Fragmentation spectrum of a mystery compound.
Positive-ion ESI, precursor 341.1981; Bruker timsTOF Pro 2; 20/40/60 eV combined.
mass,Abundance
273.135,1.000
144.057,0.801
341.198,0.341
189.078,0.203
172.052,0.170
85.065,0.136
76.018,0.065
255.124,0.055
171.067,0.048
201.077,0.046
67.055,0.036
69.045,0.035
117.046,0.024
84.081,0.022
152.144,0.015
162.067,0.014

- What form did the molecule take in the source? [M+H]+
- Precursor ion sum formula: C19H25N4O2+
- To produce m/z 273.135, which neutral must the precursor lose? C5H8
- Elemental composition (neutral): C19H24N4O2
- List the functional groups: amide, pyridine, pyrazole
- Structure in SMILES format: O=C(c1cc(-n2cccn2)ccn1)N(CC1CCCO1)C1CCCC1
